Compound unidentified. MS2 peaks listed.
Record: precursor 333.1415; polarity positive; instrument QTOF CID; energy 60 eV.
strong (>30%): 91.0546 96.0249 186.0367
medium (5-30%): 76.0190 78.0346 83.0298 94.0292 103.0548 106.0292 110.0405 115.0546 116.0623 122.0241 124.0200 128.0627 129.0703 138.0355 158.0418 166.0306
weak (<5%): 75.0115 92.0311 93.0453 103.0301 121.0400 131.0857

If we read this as [M+H]+, the neutral should be 333.1415 - 1.0073 = 332.1342 Da.
formula_candidates=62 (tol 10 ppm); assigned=C18H18F2N2O2; error=+1.8 ppm; rdbe=10
Product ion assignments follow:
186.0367 C8H6F2NO2+, loss of C10H13N
166.0306 C8H5FNO2+, loss of C10H14FN
158.0418 C7H6F2NO+, loss of C11H13NO
122.0241 C6H4NO2+, loss of C12H15F2N
91.0546 C7H7+, loss of C11H12F2N2O2; benzyl/tropylium
Fragment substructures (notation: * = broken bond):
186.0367 *C(=O)c1cccnc1OCC(F)F
158.0418 *c1cccnc1OCC(F)F
122.0241 *Oc1ncccc1C(*)=O
91.0546 *Cc1ccccc1*
Pretty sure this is CC1c2ccccc2CCN1C(=O)c1cccnc1OCC(F)F - formula checks out as C18H18F2N2O2.
Record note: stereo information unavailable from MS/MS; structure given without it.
